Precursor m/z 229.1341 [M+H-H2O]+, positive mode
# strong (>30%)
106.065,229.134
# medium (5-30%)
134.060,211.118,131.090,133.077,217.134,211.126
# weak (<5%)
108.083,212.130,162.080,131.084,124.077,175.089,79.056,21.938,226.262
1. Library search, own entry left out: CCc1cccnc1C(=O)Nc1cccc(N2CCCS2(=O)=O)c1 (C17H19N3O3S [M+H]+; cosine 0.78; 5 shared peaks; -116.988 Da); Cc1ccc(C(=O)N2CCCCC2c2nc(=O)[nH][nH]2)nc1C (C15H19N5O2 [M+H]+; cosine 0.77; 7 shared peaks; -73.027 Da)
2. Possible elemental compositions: C14H18N2O2 (+2.3 ppm), C11H19FN2O3 (-2.4 ppm), C13H23ClO2 (-5.2 ppm), C9H18F4N2O (+7.6 ppm); 8 CHNOPSFCl formulas within 10 ppm
3. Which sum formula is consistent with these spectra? C14H18N2O2
4. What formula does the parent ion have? C14H17N2O+
5. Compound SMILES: C=CC1OCCC1NC(=O)c1cc(CC)ccn1
6. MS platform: Bruker timsTOF Pro 2
7. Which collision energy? 20 eV
8. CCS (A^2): 152.5
